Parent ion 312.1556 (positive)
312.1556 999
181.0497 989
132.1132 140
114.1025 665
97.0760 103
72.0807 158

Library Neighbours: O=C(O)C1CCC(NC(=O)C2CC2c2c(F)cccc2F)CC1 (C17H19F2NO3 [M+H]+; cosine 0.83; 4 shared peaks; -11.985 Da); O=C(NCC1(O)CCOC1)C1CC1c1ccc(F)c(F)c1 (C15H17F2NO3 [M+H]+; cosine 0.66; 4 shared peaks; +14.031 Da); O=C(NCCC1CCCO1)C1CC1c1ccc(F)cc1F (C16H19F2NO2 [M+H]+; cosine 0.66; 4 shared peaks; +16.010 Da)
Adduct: [M+H]+
Candidate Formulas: C14H21N3O5 (+0.7 ppm), C20H19F2N (-0.7 ppm), C14H27ClFNOS (-0.9 ppm), C11H22FN3O6 (-3.0 ppm), C17H20F3NO (-4.4 ppm); 14 CHNOPSFCl formulas within 5 ppm
Formula: C14H21N3O5
Class: Benzoic acids and derivatives
Np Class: Shikimates and Phenylpropanoids; Phenolic acids (C6-C1); Simple phenolic acids
Smiles: COc1cc(C(=O)OCCCCN=C(N)N)cc(OC)c1O
Name: Leonurine
Main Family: Lamiaceae
Instrument: Orbitrap ID-X
Collision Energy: 20% (normalized)
